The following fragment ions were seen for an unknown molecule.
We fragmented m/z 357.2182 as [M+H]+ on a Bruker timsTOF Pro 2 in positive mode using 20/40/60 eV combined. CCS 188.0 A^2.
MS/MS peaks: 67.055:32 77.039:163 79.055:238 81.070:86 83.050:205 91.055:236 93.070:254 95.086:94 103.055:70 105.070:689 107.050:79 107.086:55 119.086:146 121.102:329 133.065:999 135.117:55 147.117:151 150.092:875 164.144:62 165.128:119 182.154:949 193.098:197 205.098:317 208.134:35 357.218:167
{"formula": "C21H28N2O3", "groups": "urea; benzene ring", "smiles": "c1ccc2c(c1)OCC(NC(=O)N1CC3(CCC3)C1C1CCOCC1)C2"}
